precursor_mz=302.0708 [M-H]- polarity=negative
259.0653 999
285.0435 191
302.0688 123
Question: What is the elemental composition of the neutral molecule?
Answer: C15H14ClN3O2
Question: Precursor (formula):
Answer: C15H13ClN3O2-
Question: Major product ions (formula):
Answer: 285.0435 C15H10ClN2O2-, 259.0653 C14H12ClN2O-
Question: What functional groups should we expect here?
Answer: amide; urea; benzene ring; aryl chloride
Question: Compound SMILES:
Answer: NC(=O)Nc1cccc(C(=O)NCc2cccc(Cl)c2)c1
Question: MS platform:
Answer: Bruker timsTOF Pro 2
Question: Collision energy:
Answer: 20 eV
Question: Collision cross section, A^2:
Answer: 177.4
